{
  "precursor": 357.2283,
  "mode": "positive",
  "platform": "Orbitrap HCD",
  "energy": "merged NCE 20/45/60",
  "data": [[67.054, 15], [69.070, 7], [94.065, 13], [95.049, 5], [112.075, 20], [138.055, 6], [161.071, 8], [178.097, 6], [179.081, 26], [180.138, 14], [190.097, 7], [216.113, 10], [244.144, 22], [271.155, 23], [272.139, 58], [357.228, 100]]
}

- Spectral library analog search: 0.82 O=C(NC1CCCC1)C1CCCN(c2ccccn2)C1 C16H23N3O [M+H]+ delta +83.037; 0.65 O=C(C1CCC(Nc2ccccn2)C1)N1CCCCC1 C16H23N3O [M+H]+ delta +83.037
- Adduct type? [M+H]+
- Neutral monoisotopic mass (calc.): 356.2212
- Candidate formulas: C20H28N4O2 (-0.6 ppm), C11H30FN8O2P (-0.9 ppm), C12H30ClFN8O (-1.4 ppm), C15H29ClN8 (+1.8 ppm); 17 CHNOPSFCl formulas within 5 ppm
- Neutral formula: C20H28N4O2
- The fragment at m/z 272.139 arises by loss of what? C5H11N
- What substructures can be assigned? amide; piperidine; furan; pyrimidine
- SMILES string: Cc1nc(N2CCCC(C(=O)NC3CCCC3)C2)c2c(C)c(C)oc2n1
- Name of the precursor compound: N-CYCLOPENTYL-1-{2,5,6-TRIMETHYLFURO[2,3-D]PYRIMIDIN-4-YL}PIPERIDINE-3-CARBOXAMIDE
